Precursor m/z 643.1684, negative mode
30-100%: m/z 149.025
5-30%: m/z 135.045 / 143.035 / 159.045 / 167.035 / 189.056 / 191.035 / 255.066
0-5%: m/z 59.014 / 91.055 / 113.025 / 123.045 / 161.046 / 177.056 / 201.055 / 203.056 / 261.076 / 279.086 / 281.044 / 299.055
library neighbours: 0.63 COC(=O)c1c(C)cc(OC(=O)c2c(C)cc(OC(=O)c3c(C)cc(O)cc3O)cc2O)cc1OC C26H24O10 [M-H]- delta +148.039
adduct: [M+HCOO]-
formula: C30H30O13
fragments: 255.066 C15H11O4-, 167.035 C8H7O4-, 159.045 C10H7O2-, 149.025 C8H5O3-, 135.045 C8H7O2-
diagnostic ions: 113.025 = hexuronic-acid or hexose ring fragment
rdbe: 16
np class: Shikimates and Phenylpropanoids; Phenylethanoids (C6-C2)
smiles: c1ccccc1CC(=O)OC1C(OC(=O)CC2(O)C=CC(=O)C=C2)OC(COC(=O)CC2(O)C=CC(=O)C=C2)C(O)C1O
name: Jacaglabroside b
reported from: Jacaranda glabra
instrument: Orbitrap ID-X
collision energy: NCE 15
